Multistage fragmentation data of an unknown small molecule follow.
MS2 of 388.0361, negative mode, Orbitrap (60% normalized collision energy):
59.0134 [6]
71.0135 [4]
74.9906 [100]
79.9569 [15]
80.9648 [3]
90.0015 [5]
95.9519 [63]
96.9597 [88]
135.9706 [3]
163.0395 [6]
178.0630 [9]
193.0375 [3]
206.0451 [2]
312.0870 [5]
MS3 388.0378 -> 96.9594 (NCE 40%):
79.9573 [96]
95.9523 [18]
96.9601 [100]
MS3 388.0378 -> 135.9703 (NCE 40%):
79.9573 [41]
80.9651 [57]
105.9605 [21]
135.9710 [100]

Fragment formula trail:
C11H18NO10S2- -(C11H17NO6S)-> HO4S-
C11H18NO10S2- -(C9H16O6S)-> C2H2NO4S-
Question: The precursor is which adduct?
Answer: [M-H]-
Question: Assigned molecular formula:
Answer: C11H19NO10S2
Question: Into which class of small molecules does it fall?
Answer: Organic oxygen compounds > Organooxygen compounds
Question: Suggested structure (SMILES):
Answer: C=CC(O)CC(=NOS(=O)(=O)O)SC1OC(CO)C(O)C(O)C1O
Question: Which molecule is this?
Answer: Progoitrin
Question: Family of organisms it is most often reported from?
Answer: Brassicaceae
